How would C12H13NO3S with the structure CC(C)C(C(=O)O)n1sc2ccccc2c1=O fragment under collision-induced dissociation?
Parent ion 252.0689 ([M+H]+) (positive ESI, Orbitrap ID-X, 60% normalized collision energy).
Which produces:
53.0383:5 55.0540:100 59.0488:5 105.0332:2 109.0103:9 137.0053:2 152.0162:33 164.0162:5
